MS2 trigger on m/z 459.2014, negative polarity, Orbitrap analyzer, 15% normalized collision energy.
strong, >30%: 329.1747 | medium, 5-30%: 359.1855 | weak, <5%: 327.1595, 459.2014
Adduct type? [M-H]-. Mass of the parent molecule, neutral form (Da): 460.2097. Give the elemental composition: C25H32O8. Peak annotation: 359.1855 C21H27O5-; 329.1747 C20H25O4-. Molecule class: Steroids and steroid derivatives / Pregnane steroids. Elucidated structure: CC12C=CC(=O)C=C1CCC1C2C(O)CC2(C)C1CCC2(O)C(=O)COC(=O)CCC(=O)O. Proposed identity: Prednisolone hemisuccinate.
